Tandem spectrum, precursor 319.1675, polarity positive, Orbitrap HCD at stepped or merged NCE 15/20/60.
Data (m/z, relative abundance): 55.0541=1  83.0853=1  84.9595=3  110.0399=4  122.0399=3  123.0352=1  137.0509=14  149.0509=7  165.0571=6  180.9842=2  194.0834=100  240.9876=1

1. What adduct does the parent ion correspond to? [M+H]+
2. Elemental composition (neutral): C15H19FN6O
3. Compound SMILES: O=C(NCc1nnnn1-c1ccc(F)cc1)NC1CCCCC1
